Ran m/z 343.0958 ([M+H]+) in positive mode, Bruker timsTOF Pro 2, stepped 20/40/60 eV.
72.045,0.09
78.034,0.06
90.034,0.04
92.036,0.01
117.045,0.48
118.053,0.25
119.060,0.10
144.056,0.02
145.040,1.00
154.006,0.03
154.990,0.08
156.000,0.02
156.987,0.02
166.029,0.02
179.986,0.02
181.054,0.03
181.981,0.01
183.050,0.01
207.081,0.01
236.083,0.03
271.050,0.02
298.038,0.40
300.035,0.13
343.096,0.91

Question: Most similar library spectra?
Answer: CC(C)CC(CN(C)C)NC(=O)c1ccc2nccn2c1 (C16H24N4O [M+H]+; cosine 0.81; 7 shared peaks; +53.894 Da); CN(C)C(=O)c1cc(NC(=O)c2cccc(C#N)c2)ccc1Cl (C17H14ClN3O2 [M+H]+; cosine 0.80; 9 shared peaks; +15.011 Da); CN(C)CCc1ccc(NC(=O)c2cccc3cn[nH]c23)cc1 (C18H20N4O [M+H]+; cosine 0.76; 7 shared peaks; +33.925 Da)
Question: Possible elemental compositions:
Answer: C17H15ClN4O2 (+0.5 ppm), C11H20Cl2F4N2O (-1.0 ppm), C12H15ClF4N4O (+4.3 ppm), C11H15F4N4O2P (+4.8 ppm), C14H21ClF2O3S (+5.0 ppm); 103 CHNOPSFCl formulas within 10 ppm
Question: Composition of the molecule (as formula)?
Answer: C17H15ClN4O2
Question: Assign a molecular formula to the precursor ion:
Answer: C17H16ClN4O2+
Question: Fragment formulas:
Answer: 298.038 C15H9ClN3O2+, 145.040 C8H5N2O+, 117.045 C7H5N2+
Question: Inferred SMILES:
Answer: CN(C)C(=O)c1ccc(NC(=O)c2ccc3nccn3c2)cc1Cl
